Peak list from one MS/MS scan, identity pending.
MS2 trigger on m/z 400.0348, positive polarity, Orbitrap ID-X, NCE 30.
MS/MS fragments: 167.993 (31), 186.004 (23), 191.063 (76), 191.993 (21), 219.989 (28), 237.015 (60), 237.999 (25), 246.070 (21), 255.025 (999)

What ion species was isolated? [M+H]+. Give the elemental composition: C16H15ClFN3O2S2. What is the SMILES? c1(C)sc(C)c(S(=O)(=O)Nc2ccc(F)c(Cl)c2)c1-c1cc(C)[nH]n1.
